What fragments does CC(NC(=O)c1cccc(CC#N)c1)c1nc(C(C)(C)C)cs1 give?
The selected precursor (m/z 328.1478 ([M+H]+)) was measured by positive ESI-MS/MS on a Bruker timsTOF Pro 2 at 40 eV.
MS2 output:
strong (>30%): 168.0847 [C9H14NS+]
medium (5-30%): 133.0650 [C9H9O+] 144.0447 [C9H6NO+] 152.0530 [C8H10NS+] 153.0609 [C8H11NS+]
weak (<5%): 112.0218 [C5H6NS+] 116.0496 [C8H6N+] 134.0607 [C8H8NO+]
